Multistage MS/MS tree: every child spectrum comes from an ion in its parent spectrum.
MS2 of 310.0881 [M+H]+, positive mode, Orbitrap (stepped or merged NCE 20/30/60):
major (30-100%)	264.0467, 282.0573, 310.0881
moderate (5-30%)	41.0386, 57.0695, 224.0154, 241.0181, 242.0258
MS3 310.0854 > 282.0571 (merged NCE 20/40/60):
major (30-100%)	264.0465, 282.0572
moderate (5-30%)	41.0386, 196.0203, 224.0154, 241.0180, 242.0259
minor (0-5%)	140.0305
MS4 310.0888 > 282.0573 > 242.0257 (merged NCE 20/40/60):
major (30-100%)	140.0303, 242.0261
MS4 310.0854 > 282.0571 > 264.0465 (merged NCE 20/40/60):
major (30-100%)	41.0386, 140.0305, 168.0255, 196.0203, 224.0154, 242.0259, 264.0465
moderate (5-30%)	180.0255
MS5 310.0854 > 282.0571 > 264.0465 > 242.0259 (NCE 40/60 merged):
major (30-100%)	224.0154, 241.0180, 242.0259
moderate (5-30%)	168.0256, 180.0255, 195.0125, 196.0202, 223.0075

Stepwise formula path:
C15H14F2NO4+ -(C2H4)-> C13H10F2NO4+ -(H2O)-> C13H8F2NO3+ -(FH3)-> C13H5FNO3+
Assigned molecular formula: C15H13F2NO4. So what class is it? Quinolones and derivatives. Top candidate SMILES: CCOC(=O)c1cn2c3c(c(F)c(F)cc3c1=O)OCC2C.
